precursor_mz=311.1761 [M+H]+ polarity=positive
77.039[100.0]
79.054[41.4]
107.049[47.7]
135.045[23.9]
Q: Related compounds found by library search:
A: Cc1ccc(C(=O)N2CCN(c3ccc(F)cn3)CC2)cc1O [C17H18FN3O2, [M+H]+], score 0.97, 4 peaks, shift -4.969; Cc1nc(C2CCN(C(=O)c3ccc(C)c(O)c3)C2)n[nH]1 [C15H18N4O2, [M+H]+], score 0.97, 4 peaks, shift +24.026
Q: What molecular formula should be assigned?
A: C19H22N2O2
Q: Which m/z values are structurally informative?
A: 77.039 = phenyl
Q: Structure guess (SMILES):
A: Cc1cccc(N2CCN(C(=O)c3ccc(C)c(O)c3)CC2)c1
Q: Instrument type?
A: Bruker timsTOF Pro 2
Q: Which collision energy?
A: 60 eV
Q: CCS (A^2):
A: 183.2
